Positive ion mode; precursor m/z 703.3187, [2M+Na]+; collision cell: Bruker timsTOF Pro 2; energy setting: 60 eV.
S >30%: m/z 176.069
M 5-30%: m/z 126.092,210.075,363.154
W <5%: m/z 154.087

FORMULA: C17H20N6O2
GROUPS: lactam; pyrazole; pyrimidine
SMILES: Cc1cc(C)n2ncc(-c3noc(CN4CCCCCC4=O)n3)c2n1
